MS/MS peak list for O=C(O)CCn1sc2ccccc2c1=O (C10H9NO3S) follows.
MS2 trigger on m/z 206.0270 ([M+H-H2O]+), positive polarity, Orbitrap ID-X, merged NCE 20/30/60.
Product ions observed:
[55.0177, 100];[62.9896, 3];[78.0131, 2];[109.0103, 3];[135.9974, 9];[152.0164, 13];[164.0166, 13];[206.0271, 15]
